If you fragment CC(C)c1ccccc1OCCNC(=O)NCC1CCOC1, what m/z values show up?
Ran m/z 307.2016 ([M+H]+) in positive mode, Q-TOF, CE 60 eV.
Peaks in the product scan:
S (above 30% of base peak): 77.0389, 91.0544, 67.0548, 121.0289, 99.0557, 83.0494, 87.0557, 171.1118
M (5-30%): 121.0652, 103.0551, 70.0294, 79.0538, 95.0500, 107.0500, 80.0509, 85.0644, 102.0915, 153.1047, 93.0728, 65.0392
Collision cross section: 175.7
